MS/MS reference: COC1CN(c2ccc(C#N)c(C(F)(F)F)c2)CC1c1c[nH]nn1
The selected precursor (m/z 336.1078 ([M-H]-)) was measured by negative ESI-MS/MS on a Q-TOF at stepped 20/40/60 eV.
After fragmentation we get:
INTENSE (above 30% of base peak): 304.0823 [C14H9F3N5-]	336.1086 [C15H13F3N5O-]
MODERATE (5-30%): 170.0225 [C8H3F3N-]	185.0339 [C8H4F3N2-]	189.0457	209.0402	222.0525 [C12H7F3N-]	235.0495 [C12H6F3N2-]	249.0650 [C13H8F3N2-]
FAINT (below 5%): 106.0416 [C5H4N3-]	150.0159 [C8H2F2N-]	184.0363	248.0567	262.0601 [C13H7F3N3-]	275.0681	276.0753
Ion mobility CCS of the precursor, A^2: 179.8
